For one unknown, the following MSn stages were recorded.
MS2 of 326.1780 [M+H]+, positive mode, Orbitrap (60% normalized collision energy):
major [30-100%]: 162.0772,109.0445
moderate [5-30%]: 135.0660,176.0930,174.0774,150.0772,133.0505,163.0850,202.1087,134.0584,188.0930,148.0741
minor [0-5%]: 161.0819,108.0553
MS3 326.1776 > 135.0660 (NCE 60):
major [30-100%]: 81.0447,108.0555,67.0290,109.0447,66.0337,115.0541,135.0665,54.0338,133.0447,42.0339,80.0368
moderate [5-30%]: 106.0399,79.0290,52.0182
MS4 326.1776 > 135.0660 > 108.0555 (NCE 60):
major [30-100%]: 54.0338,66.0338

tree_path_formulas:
C18H21FN5+ -(C12H14FN)-> C6H7N4+ -(CHN)-> C5H6N3+
formula	C18H20FN5
smiles	Cn1cnc2c(N3CCC(Cc4ccc(F)cc4)CC3)ncnc21
